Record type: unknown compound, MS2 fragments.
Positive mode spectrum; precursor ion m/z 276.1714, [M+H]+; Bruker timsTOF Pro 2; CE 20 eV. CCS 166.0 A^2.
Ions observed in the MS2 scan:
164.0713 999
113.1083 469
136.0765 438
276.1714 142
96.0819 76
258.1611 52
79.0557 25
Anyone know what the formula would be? C15H21N3O2
Give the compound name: rac-3-{2-[(1R,5S)-1-amino-3-azabicyclo[3.2.0]heptan-3-yl]-2-oxoethyl}-4,6-dimethyl-1,2-dihydropyridin-2-one
Canonical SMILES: Cc1cc(C)c(CC(=O)N2CC3CCC3(N)C2)c(=O)[nH]1
